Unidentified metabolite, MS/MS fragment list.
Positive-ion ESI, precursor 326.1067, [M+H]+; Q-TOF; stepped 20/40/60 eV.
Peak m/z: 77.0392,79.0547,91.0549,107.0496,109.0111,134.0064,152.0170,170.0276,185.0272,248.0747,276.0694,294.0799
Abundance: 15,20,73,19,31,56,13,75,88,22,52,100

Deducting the [M+H]+ adduct from the precursor gives 326.1067 - 1.0073 = 325.0994 Da.
Within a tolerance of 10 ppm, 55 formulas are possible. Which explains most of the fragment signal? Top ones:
C12H20FNO6S -0.3 ppm, 88%
C15H19NO5S +3.2 ppm, 100%
C9H20N5O4PS +6.3 ppm, 90%
Fragment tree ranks C15H19NO5S first (+3.2 ppm, RDBE 7).
Fragment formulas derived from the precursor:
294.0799 C14H16NO4S+, loss of methanol (CH4O)
276.0694 C14H14NO3S+, loss of CH6O2
185.0272 C8H9O3S+, loss of C7H11NO2
170.0276 C7H8NO2S+, loss of C8H12O3
134.0064 C7H4NS+, loss of C8H16O5
109.0111 C6H5S+, loss of C9H15NO5
91.0549 C7H7+, loss of C8H13NO5S; benzyl/tropylium
Rough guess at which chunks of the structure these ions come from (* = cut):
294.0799 *Cc1ccccc1S(=O)(=O)N1C2CCC1C(C(=O)O)C2
276.0694 *Cc1ccccc1S(=O)(=O)N1C2CCC1C(C(*)=O)C2
185.0272 *S(=O)(=O)c1ccccc1COC
91.0549 *Cc1ccccc1*
Assigned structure COCc1ccccc1S(=O)(=O)N1C2CCC1C(C(=O)O)C2; molecular formula C15H19NO5S.
